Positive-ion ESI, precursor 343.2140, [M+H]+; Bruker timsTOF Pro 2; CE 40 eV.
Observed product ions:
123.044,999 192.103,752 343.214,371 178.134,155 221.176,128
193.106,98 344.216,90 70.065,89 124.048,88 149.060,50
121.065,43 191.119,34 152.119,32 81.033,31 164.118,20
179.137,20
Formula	C19H26N4O2
Smiles	Cc1cc(N2CCN(C(=O)c3cc(C)oc3C)CC2)nc(C(C)C)n1
